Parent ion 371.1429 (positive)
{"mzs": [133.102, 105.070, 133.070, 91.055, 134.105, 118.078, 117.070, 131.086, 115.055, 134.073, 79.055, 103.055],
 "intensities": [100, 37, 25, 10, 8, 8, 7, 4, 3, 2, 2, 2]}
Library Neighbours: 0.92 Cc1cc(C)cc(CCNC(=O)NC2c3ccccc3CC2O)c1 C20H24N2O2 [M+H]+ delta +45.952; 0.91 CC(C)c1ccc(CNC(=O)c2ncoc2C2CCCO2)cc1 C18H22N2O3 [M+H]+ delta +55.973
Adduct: [M+H]+
Neutral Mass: 370.1351
Candidate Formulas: C12H21ClF6N4 (-0.7 ppm), C20H22N2O3S (+1.4 ppm), C19H25Cl2FN2 (-6.1 ppm), C13H23FN2O9 (-8.5 ppm), C17H23ClF4O2 (+9.1 ppm); 104 CHNOPSFCl formulas within 10 ppm
Formula: C20H22N2O3S
Fragments: 133.102 C10H13+, 118.078 C9H10+, 117.070 C9H9+, 105.070 C8H9+, 91.055 C7H7+
Rdbe: 11
Smiles: Cc1ccc(-c2noc(CS(=O)(=O)Cc3ccc(C(C)C)cc3)n2)cc1
Instrument: Bruker timsTOF Pro 2
Collision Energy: stepped 20/40/60 eV
Ccs: 179.5
